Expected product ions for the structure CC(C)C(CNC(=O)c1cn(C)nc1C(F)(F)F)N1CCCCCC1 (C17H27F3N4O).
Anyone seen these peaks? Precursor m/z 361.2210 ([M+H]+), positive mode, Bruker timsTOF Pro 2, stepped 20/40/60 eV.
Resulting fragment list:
strong (>30%): 177.0282 [C6H4F3N2O+] 361.2220 [C17H28F3N4O+]
medium (5-30%): 134.0357 [C6H4N3O+] 174.0483 [C6H6F2N3O+] 206.0549 [C7H7F3N3O+] 262.1174 [C11H15F3N3O+]
weak (<5%): 100.1128 [C6H14N+] 154.0419 [C6H5FN3O+]
Collision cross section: 182.6
